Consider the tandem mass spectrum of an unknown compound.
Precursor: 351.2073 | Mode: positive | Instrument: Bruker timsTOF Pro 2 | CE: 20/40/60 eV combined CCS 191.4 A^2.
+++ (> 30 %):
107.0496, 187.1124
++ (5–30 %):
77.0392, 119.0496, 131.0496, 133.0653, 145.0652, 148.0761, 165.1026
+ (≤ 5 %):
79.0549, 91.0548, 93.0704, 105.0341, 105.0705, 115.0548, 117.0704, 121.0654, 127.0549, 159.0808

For [M+H]+ the neutral molecule weighs 351.2073 - 1.0073 = 350.2000.
Formula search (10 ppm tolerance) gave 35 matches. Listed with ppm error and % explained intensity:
C19H27FN2O3 -1.6 ppm, 100%
C22H26N2O2 +1.7 ppm, 100%
C15H23FN8O +6.1 ppm, 100%
Tied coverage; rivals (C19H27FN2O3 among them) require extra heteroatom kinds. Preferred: C22H26N2O2, +1.7 ppm, RDBE 11.
Which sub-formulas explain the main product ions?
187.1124 C13H15O+, loss of C9H12N2O
165.1026 C9H13N2O+, loss of C13H14O
148.0761 C9H10NO+, loss of C13H17NO
145.0652 C10H9O+, loss of C12H18N2O
133.0653 C9H9O+, loss of C13H18N2O
131.0496 C9H7O+, loss of C13H20N2O
119.0496 C8H7O+, loss of C14H20N2O
107.0496 C7H7O+, loss of C15H20N2O
77.0392 C6H5+, loss of C16H22N2O2; phenyl
Substructures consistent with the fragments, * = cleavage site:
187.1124 *C1CC2(CCCC2)Oc2ccccc21
165.1026 *NCCNC(=O)c1ccccc1
148.0761 *CCNC(=O)c1ccccc1
107.0496 *C(=O)c1ccccc1
Annotation: c1ccc(C(=O)NCCNC2CC3(CCCC3)Oc3ccccc32)cc1, C22H26N2O2
